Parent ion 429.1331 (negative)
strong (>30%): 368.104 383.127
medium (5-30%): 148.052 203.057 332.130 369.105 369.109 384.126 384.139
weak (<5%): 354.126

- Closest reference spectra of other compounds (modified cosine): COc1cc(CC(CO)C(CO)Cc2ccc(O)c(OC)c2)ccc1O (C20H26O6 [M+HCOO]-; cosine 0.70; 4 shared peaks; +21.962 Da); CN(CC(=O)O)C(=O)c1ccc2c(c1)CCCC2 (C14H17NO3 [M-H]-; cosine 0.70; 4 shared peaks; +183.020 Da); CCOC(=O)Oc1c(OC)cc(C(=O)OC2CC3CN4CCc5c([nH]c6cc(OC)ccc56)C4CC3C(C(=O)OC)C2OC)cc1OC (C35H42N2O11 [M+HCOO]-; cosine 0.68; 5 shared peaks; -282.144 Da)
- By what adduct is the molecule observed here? [M+HCOO]-
- Which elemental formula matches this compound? C20H21ClN4O2
- Fragment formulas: 384.139 C20H21ClN4O2-; 383.127 C20H20ClN4O2-; 203.057 C9H7N4O2-; 148.052 C7H6N3O-
- Output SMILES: Cn1cnc2[nH]c(=O)cc(C(=O)N3CCC(c4ccc(Cl)cc4)C3(C)C)c21
- What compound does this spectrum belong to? 7-[3-(4-chlorophenyl)-2,2-dimethylpyrrolidine-1-carbonyl]-1-methyl-1H,4H,5H-imidazo[4,5-b]pyridin-5-one
- Instrument: Bruker timsTOF Pro 2
- CE: 40 eV
- CCS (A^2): 200.4
